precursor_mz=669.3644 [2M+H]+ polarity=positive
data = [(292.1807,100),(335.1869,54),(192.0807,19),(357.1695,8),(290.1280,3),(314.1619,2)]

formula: C20H22N4O
fragments: 335.1869 C20H23N4O+, 292.1807 C19H22N3+, 192.0807 C14H10N+
rdbe: 12
groups: tertiary amine, nitrile, urea, benzene ring
smiles: N#Cc1ccccc1-c1ccc(CN2CCCN(C(N)=O)CC2)cc1
instrument: Bruker timsTOF Pro 2
collision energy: 20/40/60 eV combined
ccs: 257.3
